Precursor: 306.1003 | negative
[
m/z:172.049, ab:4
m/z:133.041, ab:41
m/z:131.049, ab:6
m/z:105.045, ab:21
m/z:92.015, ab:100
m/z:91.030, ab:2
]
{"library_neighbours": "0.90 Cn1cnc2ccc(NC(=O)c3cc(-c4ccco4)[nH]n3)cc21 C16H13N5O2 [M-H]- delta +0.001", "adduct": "[M-H]-", "formula": "C16H13N5O2", "precursor_ion": "C16H12N5O2-", "fragments": "133.041 C7H5N2O-, 105.045 C6H5N2-", "smiles": "Cn1cnc2cc(NC(=O)c3cc(-c4ccco4)[nH]n3)ccc21", "name": "5-(furan-2-yl)-N-(1-methyl-1H-1,3-benzodiazol-5-yl)-1H-pyrazole-3-carboxamide", "instrument": "Bruker timsTOF Pro 2", "collision_energy": "40 eV", "ccs": "179.4"}
